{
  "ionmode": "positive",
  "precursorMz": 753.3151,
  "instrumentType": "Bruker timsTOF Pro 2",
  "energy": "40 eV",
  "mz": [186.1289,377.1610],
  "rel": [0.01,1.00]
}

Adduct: [2M+H]+
Neutral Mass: 376.1535
Formula: C21H20N4O3
Fragments: 377.1610 C21H21N4O3+
Smiles: O=C(c1cnc2[nH]c(=O)[nH]c(=O)c2c1)N1C2CCC1CC(c1ccccc1)C2
